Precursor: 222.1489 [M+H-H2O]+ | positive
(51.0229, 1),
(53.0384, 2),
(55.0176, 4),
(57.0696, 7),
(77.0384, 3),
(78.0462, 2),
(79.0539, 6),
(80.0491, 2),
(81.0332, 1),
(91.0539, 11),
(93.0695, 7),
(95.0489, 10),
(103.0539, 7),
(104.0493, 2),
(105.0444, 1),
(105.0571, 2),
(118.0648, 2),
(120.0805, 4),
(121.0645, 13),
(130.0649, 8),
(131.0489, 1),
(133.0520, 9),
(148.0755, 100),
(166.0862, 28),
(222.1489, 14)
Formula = C13H21NO3
Fragments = 166.0862 C9H12NO2+; 148.0755 C9H10NO+; 121.0645 C8H9O+; 95.0489 C6H7O+; 91.0539 C7H7+
Neutral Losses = C4H8 (butene) to 166.0862
Diagnostic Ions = 91.0539 = benzyl/tropylium, 57.0696 = butyl cation
Class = Benzenoids > Benzene and substituted derivatives > Benzyl alcohols
Smiles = CC(C)(C)NCC(O)c1ccc(O)c(CO)c1
Name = Salbutamol
Instrument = Orbitrap ID-X, MSn scans merged into one pseudo-MS2
Collision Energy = stepped or merged NCE 20/30/40/60
